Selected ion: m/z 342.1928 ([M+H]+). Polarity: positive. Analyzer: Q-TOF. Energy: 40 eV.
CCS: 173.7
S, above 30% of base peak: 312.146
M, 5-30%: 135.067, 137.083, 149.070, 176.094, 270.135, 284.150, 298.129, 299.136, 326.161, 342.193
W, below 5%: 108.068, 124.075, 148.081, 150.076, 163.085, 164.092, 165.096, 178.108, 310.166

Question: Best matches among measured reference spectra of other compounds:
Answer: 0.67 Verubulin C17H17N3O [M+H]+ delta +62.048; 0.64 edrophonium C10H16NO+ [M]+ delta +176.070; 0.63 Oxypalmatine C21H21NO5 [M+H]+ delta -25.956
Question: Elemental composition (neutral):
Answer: C18H23N5O2
Question: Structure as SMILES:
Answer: CCOc1cc(CCCNc2ccc3nnc(C)n3n2)ccc1OC
